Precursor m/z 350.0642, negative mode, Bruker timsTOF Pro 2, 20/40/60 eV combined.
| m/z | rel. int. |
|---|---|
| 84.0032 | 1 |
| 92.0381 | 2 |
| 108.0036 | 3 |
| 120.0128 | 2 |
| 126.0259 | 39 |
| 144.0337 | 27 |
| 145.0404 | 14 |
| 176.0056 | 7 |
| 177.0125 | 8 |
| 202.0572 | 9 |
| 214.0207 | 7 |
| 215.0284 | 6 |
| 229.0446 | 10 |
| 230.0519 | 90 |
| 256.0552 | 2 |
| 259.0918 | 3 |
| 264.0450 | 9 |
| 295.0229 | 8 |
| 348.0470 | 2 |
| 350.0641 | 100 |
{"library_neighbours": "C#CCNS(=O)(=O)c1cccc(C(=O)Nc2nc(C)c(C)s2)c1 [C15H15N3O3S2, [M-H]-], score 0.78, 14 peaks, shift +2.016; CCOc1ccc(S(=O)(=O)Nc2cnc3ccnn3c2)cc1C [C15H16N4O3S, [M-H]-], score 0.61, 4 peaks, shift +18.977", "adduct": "[M-H]-", "formula": "C15H17N3O3S2", "smiles": "Cc1nc(NC(=O)c2cccc(S(=O)(=O)NC3CC3)c2)sc1C"}
